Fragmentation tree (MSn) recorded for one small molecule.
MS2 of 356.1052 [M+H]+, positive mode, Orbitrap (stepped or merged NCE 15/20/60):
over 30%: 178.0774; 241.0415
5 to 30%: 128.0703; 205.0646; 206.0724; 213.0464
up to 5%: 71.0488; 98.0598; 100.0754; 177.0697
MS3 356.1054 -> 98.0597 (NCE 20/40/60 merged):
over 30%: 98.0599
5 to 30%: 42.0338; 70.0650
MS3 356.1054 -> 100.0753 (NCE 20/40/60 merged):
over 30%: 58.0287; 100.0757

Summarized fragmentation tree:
C20H19ClNO3+ -(C15H11ClO2)-> C5H8NO+
C20H19ClNO3+ -(C15H9ClO2)-> C5H10NO+
1. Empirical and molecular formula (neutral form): C20H18ClNO3
2. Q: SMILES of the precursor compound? O=C(NCc1oc2ccc(Cl)cc2c1-c1ccccc1)C1CCOC1
3. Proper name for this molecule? N-[(5-chloro-3-phenyl-1-benzofuran-2-yl)methyl]oxolane-3-carboxamide
